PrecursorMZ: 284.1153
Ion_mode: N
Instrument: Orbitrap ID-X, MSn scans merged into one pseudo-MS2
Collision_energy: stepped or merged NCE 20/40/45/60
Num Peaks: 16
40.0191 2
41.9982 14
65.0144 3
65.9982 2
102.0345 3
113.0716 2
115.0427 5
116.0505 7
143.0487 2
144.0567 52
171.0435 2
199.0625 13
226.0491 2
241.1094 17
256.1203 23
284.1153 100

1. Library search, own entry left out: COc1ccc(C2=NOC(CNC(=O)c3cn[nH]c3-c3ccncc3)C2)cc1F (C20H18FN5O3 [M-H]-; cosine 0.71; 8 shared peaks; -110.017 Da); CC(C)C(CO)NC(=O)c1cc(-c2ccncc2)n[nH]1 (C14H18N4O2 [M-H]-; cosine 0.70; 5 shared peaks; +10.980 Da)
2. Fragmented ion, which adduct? [M-H]-
3. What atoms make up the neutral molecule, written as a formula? C14H15N5O2
4. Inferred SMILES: O=C1CN(C(=O)c2cn[nH]c2-c2ccncc2)CCCN1
